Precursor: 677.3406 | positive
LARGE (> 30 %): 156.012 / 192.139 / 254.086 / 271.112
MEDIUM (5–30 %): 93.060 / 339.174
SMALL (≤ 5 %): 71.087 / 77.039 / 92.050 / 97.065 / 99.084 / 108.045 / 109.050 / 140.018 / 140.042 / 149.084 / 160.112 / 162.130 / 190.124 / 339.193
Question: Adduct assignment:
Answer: [2M+H]+
Question: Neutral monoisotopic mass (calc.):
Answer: 338.1664
Question: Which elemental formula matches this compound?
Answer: C17H26N2O3S
Question: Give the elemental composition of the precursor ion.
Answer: C34H53N4O6S2+
Question: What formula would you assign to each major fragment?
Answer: 254.086 C12H16NO3S+, 192.139 C12H18NO+, 156.012 C6H6NO2S+, 77.039 C6H5+
Question: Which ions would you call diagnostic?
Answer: 77.039 = phenyl
Question: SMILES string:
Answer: C(CC)(CC)C(=O)Nc1ccc(S(=O)(=O)NC2CCCC2)cc1
Question: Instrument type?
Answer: Bruker timsTOF Pro 2
Question: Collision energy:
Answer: 60 eV
Question: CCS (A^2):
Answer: 274.6
